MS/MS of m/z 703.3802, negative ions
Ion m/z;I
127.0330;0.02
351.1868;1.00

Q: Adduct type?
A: [2M-H]-
Q: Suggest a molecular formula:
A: C17H28N4O2S
Q: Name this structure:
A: 1-{[(4,5-dimethyl-1,3-thiazol-2-yl)carbamoyl]amino}-N,N-diethylcyclohexane-1-carboxamide
Q: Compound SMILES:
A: C1CCCC(NC(=O)Nc2nc(C)c(C)s2)(C(=O)N(CC)CC)C1
Q: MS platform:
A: Bruker timsTOF Pro 2
Q: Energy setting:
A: 20 eV
Q: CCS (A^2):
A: 261.7
